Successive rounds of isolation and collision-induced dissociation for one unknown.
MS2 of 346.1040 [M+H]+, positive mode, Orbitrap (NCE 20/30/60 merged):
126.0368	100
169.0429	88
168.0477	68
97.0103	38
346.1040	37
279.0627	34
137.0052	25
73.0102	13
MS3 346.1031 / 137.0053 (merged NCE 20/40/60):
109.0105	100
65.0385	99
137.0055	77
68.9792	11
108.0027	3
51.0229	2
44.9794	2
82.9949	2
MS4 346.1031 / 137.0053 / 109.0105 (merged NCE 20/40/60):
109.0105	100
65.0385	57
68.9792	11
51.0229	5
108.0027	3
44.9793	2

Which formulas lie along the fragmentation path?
C17H20N3OS2+, minus C10H15N3S gives C7H5OS+, minus CO gives C6H5S+
Best-fit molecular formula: C17H19N3OS2. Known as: EiM08-39271. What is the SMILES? Cc1csc(CCNC(=O)CC(c2ccsc2)n2cccc2)n1.
